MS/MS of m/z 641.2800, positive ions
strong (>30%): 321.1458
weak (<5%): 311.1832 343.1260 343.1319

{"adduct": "[2M+H]+", "neutral_mass": "320.1372", "formula": "C16H20N2O5", "fragments": "321.1458 C16H21N2O5+", "instrument": "Bruker timsTOF Pro 2", "collision_energy": "20 eV", "ccs": "236.9"}
